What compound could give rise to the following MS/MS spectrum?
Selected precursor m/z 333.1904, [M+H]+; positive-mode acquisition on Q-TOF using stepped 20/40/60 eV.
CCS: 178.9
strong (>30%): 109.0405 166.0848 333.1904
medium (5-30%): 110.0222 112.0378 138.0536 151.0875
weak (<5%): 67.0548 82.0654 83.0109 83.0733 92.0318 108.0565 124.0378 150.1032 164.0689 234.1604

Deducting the [M+H]+ adduct from the precursor gives 333.1904 - 1.0073 = 332.1831 Da.
Taking C15H23F3N4O from the 28 candidates at 10 ppm (+2.2 ppm error, RDBE 5).
Fragment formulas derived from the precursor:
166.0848 C7H11F3N+, loss of C8H13N3O
151.0875 C8H11N2O+, loss of C7H13F3N2
138.0536 C5H7F3N+, loss of C10H17N3O
112.0378 C3H5F3N+, loss of C12H19N3O
110.0222 C3H3F3N+, loss of C12H21N3O
109.0405 C5H5N2O+, loss of C10H19F3N2
83.0109 C2H2F3+, loss of C13H22N4O
Identified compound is 5-methyl-1-(propan-2-yl)-N-[1-(2,2,2-trifluoroethyl)piperidin-3-yl]-1H-pyrazole-3-carboxamide; C15H23F3N4O; Cc1cc(C(=O)NC2CCCN(CC(F)(F)F)C2)nn1C(C)C
